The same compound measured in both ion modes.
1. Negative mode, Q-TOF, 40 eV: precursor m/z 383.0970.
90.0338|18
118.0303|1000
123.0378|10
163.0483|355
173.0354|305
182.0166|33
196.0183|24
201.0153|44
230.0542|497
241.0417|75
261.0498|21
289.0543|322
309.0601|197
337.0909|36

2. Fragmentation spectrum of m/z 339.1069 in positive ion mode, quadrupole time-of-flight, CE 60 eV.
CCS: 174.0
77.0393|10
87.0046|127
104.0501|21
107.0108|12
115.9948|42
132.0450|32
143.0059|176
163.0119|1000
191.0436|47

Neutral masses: 338.0988 from 383.0970 as [M+HCOO]-, 338.0996 from 339.1069 as [M+H]+.
FORMULA	C15H13F3N4O2
FRAGMENTS	from the [M+H]+ precursor, 191.0436 C7H6F3N2O+, 163.0119 C5H2F3N2O+
SMILES	CCn1cc(C(=O)NCc2nc3ccccc3o2)c(C(F)(F)F)n1
